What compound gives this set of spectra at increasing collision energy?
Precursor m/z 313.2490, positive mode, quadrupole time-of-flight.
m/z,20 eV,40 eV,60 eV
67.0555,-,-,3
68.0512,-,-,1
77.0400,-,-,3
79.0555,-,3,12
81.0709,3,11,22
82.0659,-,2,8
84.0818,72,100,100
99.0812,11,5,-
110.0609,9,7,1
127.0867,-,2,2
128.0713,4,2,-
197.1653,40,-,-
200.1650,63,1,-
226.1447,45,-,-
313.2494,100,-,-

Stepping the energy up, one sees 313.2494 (C17H33N2O3+) lose its lead to 84.0818 (C5H10N+).
{"adduct": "[M+H]+", "fragments": "226.1447 C12H20NO3+; 200.1650 C11H22NO2+; 197.1653 C11H21N2O+; 99.0812 C6H11O+; 84.0818 C5H10N+; 81.0709 C6H9+; 79.0555 C6H7+", "formula": "C17H32N2O3", "smiles": "C(CC)(CC)NC(=O)N1CCC(OCC2CCCCO2)CC1"}
